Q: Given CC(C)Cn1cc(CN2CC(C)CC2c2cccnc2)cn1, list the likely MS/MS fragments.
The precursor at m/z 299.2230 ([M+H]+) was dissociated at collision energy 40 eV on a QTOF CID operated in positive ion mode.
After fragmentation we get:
mass,I(rel)
81.0453,100
137.1079,83
148.1125,5
96.0569,3
80.0500,3
118.0658,3
CCS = 176.7
